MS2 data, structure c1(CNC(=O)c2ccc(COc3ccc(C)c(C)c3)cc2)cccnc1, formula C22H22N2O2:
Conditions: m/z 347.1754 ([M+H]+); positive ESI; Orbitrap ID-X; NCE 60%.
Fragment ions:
strong (>30%): 226.1099 118.0409 91.0538
medium (5-30%): 208.0993 119.0487 108.0678 107.0600 90.0460
